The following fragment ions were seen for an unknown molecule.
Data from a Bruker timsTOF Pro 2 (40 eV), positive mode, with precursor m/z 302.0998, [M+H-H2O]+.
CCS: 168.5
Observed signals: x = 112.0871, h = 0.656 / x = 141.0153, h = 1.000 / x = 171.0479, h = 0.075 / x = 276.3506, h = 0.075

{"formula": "C17H15F2NO3", "rdbe": "10", "groups": "carboxylic acid; amide; benzene ring; aryl fluoride", "smiles": "CC(CNC(=O)c1cc(F)cc(F)c1)(C(=O)O)c1ccccc1"}
